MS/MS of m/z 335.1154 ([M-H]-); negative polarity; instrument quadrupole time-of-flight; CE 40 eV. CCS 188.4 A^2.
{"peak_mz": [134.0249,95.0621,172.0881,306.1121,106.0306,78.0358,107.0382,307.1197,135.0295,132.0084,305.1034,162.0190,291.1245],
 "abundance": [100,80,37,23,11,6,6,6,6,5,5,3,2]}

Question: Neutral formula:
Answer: C18H16N4O3
Question: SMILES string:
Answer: n1(-c2ccc(C(=O)Nc3ccc4c(c3)OCO4)cn2)nc(C)cc1C
